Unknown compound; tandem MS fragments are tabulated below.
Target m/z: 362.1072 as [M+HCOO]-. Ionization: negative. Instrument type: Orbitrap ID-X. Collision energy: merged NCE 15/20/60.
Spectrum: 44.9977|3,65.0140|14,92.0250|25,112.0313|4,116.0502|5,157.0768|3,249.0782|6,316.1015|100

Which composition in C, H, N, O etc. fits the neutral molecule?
C15H13F2N5O
Best-matching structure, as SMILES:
Cc1nn(-c2ccccc2)cc1C(=O)Nc1cnn(C(F)F)c1
